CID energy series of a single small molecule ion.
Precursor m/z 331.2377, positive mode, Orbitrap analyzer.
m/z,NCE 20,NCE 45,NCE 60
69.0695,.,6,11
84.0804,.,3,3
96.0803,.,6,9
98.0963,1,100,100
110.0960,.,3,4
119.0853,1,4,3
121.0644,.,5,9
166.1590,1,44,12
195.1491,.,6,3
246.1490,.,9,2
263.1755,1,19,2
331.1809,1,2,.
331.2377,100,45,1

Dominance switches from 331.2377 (C20H31N2O2+) to 98.0963 (C6H12N+) across the collision energy range.
Precursor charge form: [M+H]+
Assign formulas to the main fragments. 263.1755 C15H23N2O2+, 166.1590 C11H20N+, 98.0963 C6H12N+, 69.0695 C5H9+
What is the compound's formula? C20H30N2O2
In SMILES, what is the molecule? Cc1cccc(OCC(=O)NCC2CCN(C3CCCC3)CC2)c1
